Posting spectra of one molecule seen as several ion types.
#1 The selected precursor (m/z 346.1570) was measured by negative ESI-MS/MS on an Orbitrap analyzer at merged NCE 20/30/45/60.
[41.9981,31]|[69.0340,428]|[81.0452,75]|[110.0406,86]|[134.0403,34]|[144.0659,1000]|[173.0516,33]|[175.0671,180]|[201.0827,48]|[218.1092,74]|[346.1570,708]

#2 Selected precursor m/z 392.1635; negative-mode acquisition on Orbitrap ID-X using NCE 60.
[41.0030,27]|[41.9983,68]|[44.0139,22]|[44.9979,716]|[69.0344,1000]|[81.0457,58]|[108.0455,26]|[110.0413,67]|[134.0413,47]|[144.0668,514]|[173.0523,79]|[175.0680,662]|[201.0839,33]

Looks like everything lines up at 347.1643 from 346.1570 as [M-H]-, 347.1653 from 392.1635 as [M+HCOO]- neutral.
Question: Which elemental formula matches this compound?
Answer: C18H22FN3O3
Question: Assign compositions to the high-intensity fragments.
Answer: from the [M-H]- precursor, 218.1092 C12H13FN3-, 175.0671 C10H8FN2-, 144.0659 C6H10NO3-, 81.0452 C4H5N2-, 69.0340 C4H5O-
Question: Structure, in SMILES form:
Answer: Cc1c(C(C)NC(=O)C2(O)CCOCC2)cnn1-c1ccc(F)cc1
